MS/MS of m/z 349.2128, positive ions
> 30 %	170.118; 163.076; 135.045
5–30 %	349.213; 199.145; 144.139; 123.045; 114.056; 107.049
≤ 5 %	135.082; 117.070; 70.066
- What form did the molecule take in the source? [M+H]+
- Which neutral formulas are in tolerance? C16H29FN2O5 (-1.5 ppm), C12H25F5N6 (-1.6 ppm), C19H28N2O4 (+1.8 ppm), C20H24N6 (-2.1 ppm); 30 CHNOPSFCl formulas within 10 ppm
- Which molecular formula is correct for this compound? C19H28N2O4
- Top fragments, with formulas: 199.145 C10H19N2O2+; 170.118 C9H16NO2+; 163.076 C10H11O2+; 144.139 C8H18NO+; 135.045 C8H7O2+
- Class-specific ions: 107.049 = hydroxybenzyl, 70.066 = pyrrolinium (proline/pyrrolidine immonium)
- Which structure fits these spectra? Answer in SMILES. CC(C)COC1CCN(C(=O)NCc2ccc3c(c2)OCCCO3)C1
- Instrument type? Bruker timsTOF Pro 2
- Which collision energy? stepped 20/40/60 eV
- Collision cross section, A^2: 264.4
